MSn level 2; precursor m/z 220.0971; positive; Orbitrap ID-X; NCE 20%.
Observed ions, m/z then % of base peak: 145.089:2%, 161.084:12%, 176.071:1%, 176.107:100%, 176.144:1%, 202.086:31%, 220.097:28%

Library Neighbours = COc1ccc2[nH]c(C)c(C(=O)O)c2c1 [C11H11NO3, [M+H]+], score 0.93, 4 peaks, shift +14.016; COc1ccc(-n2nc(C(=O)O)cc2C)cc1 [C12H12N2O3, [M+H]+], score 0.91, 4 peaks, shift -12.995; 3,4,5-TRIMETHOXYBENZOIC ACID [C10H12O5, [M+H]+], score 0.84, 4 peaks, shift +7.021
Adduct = [M+H]+
Candidate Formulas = C12H13NO3 (+1.3 ppm), C10H15F2NS (+2.3 ppm), C9H14FNO4 (-3.9 ppm)
Formula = C12H13NO3
Smiles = COc1ccc2c(c1)c(C(=O)O)c(C)n2C
